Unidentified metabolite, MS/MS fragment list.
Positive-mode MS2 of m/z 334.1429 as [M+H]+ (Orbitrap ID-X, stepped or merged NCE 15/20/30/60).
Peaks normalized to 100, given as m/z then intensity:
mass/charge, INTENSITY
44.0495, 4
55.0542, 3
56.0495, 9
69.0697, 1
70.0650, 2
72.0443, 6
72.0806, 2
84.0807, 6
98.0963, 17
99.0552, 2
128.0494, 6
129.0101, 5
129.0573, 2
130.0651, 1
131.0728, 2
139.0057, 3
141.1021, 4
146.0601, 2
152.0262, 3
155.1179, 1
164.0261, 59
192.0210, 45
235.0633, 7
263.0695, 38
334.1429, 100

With [M+H]+ as the ion type, we get M = 334.1429 - 1.0073 = 333.1356.
Of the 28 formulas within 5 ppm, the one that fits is C16H20ClN5O (0.0 ppm, RDBE 9).
My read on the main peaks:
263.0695 C12H12ClN4O+, loss of pyrrolidine (C4H9N)
141.1021 C7H13N2O+, loss of C9H8ClN3
98.0963 C6H12N+, loss of C10H9ClN4O
84.0807 C5H10N+, loss of C11H11ClN4O
72.0443 C3H6NO+, loss of C13H15ClN4
56.0495 C3H6N+, loss of C13H15ClN4O
44.0495 C2H6N+, loss of C14H15ClN4O
Substructure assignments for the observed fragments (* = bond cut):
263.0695 *CCNC(=O)c1nnn(-c2cccc(Cl)c2)c1C
141.1021 *C(=O)NCCN1CCCC1
98.0963 *CCN1CCCC1
84.0807 *CN1CCCC1
Confirmed: Cc1c(C(=O)NCCN2CCCC2)nnn1-c1cccc(Cl)c1 (C16H20ClN5O).
Heads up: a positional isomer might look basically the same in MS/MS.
